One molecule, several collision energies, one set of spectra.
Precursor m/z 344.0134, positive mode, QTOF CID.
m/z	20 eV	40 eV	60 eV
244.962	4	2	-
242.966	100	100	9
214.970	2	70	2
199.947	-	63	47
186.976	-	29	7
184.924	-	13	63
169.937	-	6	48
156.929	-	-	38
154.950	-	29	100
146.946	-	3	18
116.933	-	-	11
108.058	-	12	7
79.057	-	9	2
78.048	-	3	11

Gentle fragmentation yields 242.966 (C9H8BrO3+) as the main ion, while stronger fragmentation makes 154.950 (C6H4Br+) the main ion.
1. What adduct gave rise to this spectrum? [M+H]+
2. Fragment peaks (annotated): 242.966 C9H8BrO3+; 214.970 C8H8BrO2+; 199.947 C7H5BrO2+; 186.976 C7H8BrO+; 169.937 C6H3BrO+; 154.950 C6H4Br+; 108.058 C7H8O+
3. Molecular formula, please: C13H14BrNO5
4. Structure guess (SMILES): COc1cc(C(=O)NC2(C(=O)O)CC2)cc(OC)c1Br
